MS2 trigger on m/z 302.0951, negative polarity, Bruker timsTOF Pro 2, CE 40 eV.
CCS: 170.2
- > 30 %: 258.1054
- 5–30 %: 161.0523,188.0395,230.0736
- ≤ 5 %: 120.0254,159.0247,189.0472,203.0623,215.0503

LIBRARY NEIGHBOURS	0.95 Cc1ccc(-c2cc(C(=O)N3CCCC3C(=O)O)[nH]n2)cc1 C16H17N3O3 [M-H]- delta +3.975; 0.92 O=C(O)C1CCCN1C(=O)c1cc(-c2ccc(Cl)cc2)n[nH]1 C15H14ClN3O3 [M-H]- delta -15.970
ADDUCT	[M-H]-
FORMULA	C15H14FN3O3
FRAGMENTS	258.1054 C14H13FN3O-; 230.0736 C12H9FN3O-; 188.0395 C10H5FN2O-; 161.0523 C9H6FN2-
RDBE	10
SMILES	O=C(O)C1CCCN1C(=O)c1cc(-c2ccc(F)cc2)[nH]n1
